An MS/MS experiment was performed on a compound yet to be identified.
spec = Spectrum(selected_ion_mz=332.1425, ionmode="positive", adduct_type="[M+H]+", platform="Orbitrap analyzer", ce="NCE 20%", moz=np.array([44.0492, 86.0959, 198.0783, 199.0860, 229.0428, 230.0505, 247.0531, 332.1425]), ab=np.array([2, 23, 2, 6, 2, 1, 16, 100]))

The [M+H]+ assignment implies a neutral mass of 332.1425 - 1.0073 = 331.1352 Da.
For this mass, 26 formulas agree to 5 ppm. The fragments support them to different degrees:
C17H21N3O2S -0.7 ppm, 100%
C9H25N5O4S2 +1.3 ppm, 100%
C12H22ClN7S +1.9 ppm, 100%
C12H24F3N3S2 -3.5 ppm, 94%
The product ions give C17H21N3O2S and C9H25N5O4S2 the same support; formula: C17H21N3O2S (-0.7 ppm, RDBE 9).
Product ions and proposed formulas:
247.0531 C12H11N2O2S+, loss of C5H11N
86.0959 C5H12N+, loss of C12H10N2O2S
The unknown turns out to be 2-BUTYL-4-(4-METHYLPHENYL)-3,4-DIHYDRO-2H-PYRIDO[2,3-E][1,2,4]THIADIAZINE 1,1-DIOXIDE; its formula is C17H21N3O2S and its SMILES is CCCCN1CN(c2ccc(C)cc2)c2ncccc2S1(=O)=O.
